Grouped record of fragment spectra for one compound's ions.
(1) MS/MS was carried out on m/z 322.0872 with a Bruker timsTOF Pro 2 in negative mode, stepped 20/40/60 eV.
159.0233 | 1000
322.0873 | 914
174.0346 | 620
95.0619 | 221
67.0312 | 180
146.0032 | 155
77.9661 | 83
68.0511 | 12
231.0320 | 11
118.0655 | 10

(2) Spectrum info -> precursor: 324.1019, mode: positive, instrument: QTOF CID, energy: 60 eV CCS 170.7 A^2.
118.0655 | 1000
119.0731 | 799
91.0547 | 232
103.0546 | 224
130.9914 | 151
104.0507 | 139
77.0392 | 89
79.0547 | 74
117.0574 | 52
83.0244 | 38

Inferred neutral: 323.0945 from 322.0872 as [M-H]-; 323.0946 from 324.1019 as [M+H]+
Q: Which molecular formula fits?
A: C14H17N3O4S
Q: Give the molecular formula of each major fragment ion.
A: from the [M-H]- precursor, 174.0346 C5H8N3O2S-; 159.0233 C5H7N2O2S-; 146.0032 C3H4N3O2S-; 95.0619 C5H7N2-; 67.0312 C3H3N2-
Q: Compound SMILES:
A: CCn1nccc1S(=O)(=O)NC(Cc1ccccc1)C(=O)O
Q: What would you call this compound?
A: (2R)-2-(1-ethyl-1H-pyrazole-5-sulfonamido)-3-phenylpropanoic acid
